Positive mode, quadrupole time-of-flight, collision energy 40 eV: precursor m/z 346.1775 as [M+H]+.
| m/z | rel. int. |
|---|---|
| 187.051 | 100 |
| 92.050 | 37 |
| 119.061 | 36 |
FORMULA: C18H23N3O4
SMILES: COCC1CN(C(=O)c2cnc3cc(C)ccn3c2=O)CC(C)(C)O1
